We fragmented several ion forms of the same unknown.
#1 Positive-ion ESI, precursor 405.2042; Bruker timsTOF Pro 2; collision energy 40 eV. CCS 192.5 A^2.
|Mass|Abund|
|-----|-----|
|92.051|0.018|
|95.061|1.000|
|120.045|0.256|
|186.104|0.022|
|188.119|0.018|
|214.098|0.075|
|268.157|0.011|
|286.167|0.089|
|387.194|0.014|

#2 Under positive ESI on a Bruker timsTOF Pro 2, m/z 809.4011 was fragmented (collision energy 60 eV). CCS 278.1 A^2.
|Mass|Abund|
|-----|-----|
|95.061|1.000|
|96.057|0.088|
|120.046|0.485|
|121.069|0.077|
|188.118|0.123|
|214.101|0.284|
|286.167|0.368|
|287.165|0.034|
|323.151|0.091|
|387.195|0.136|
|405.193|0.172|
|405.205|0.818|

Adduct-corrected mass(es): 404.1969 from 405.2042 as [M+H]+, 404.1969 from 809.4011 as [2M+H]+.
Q: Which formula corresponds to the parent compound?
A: C22H24N6O2
Q: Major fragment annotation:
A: from the [2M+H]+ precursor, 323.151 C18H19N4O2+, 188.118 C11H14N3+, 120.046 C7H6NO+, 96.057 C4H6N3+, 95.061 C5H7N2+
Q: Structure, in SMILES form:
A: Cc1ccc(NC(=O)c2ccc(NCc3nccn3C)cc2)cc1N1CCNC1=O
